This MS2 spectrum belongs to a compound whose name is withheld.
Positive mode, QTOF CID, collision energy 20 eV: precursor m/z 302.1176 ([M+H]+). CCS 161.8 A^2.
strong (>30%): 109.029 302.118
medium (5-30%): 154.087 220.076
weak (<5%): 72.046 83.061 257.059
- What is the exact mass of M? 301.1096
- Can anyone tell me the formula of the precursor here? C12H20N3O4S+
- Which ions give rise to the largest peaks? 220.076 C7H14N3O3S+; 154.087 C8H12NO2+; 109.029 C6H5O2+; 72.046 C3H6NO+
- Give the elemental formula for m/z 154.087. C8H12NO2+
- Going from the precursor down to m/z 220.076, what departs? C5H6O
- Elemental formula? C12H19N3O4S
- RDBE: 5
- Groups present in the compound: amide; sulfonamide; piperazine; furan
- Compound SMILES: Cc1ccoc1C(=O)N1CCN(S(=O)(=O)N(C)C)CC1
